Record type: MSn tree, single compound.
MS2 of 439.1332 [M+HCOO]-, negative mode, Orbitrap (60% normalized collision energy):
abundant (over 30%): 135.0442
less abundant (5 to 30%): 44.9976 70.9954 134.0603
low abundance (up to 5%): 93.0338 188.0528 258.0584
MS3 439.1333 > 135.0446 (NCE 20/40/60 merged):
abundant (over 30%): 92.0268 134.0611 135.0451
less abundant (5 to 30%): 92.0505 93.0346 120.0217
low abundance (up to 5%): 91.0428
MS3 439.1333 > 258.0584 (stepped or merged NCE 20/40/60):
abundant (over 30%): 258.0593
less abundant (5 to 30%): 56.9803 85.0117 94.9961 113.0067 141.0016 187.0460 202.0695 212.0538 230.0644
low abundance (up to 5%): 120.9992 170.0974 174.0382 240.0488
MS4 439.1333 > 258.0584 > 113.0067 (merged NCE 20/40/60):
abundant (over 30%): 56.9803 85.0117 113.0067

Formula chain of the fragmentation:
C23H23N2O5S- -(C15H16N2O3S)-> C8H7O2-
C23H23N2O5S- -(C9H11NO3)-> C14H12NO2S-
FORMULA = C22H22N2O3S
SMILES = c1cccc(-c2nc(C)c(CNC(=O)COc3ccc(C(C)=O)cc3)s2)c1C
